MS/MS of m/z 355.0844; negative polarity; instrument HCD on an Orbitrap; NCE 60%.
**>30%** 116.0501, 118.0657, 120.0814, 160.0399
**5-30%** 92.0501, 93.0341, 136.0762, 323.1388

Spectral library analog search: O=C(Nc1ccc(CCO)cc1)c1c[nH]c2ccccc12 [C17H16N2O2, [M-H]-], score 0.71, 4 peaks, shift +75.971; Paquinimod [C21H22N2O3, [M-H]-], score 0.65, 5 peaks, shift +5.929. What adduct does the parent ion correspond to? [M-H]-. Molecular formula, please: C19H17ClN2O3. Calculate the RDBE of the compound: 12.
